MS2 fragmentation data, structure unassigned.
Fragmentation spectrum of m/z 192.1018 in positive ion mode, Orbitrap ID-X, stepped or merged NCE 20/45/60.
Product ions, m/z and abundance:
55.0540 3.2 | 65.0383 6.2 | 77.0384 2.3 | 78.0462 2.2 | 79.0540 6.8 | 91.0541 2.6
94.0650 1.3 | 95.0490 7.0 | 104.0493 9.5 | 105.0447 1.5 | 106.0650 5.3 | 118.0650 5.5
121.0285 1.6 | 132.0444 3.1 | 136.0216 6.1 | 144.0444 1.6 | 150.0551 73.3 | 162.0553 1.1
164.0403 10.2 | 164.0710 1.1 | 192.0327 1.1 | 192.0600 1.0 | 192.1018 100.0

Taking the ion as [M+H]+, the neutral mass is 192.1018 - 1.0073 = 191.0945 Da.
Of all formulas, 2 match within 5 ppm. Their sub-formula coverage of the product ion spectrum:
C11H13NO2 -0.6 ppm, 86%
C6H14ClN5 +3.9 ppm, 3%
C11H13NO2 accounts for m/z 150.0551 as C8H8NO2+, something the runner-up C6H14ClN5 cannot do.
In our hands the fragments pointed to C11H13NO2: -0.6 ppm, RDBE 6.
Observed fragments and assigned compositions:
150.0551 C8H8NO2+, loss of C3H6
118.0650 C8H8N+, loss of C3H6O2
106.0650 C7H8N+, loss of C4H6O2
104.0493 C7H6N+, loss of C4H8O2
95.0490 C6H7O+, loss of C5H7NO
79.0540 C6H7+, loss of C5H7NO2
55.0540 C4H7+, loss of C7H7NO2
Fragment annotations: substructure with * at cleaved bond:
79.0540 *c1cccc(*)c1
55.0540 *CCCC*
Confirmed: O=C(O)c1cccc(N2CCCC2)c1 (C11H13NO2).
